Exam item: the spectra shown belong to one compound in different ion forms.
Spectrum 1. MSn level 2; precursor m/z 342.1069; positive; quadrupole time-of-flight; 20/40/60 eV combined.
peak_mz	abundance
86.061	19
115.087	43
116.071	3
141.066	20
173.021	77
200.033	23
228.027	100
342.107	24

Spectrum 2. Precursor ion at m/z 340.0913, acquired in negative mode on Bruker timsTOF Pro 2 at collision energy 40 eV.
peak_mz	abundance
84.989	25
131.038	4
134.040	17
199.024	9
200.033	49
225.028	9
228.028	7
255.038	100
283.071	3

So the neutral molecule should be 341.0996 from 342.1069 as [M+H]+; 341.0986 from 340.0913 as [M-H]-.
1. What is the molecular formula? C15H14F3N3O3
2. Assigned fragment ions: from the [M-H]- precursor, 255.038 C11H6F3N2O2-; 228.028 C10H5F3NO2-; 225.028 C10H4F3N2O-; 200.033 C9H5F3NO-; 84.989 CF3O-
3. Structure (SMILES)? CNC(=O)C1CN(C(=O)c2cc3ccc(OC(F)(F)F)cc3[nH]2)C1
